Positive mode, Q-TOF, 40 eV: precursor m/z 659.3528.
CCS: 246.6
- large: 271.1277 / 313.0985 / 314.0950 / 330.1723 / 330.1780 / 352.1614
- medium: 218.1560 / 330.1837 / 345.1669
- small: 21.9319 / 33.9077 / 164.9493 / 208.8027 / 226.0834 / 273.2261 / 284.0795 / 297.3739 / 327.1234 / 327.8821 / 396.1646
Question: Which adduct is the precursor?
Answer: [2M+H]+
Question: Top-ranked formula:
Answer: C18H23N3O3
Question: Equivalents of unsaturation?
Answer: 9
Question: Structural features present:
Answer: amide, methoxy, benzene ring, pyrimidine
Question: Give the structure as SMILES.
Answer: CCOc1ccc(CN(C(=O)c2ccnc(OC)n2)C(C)C)cc1
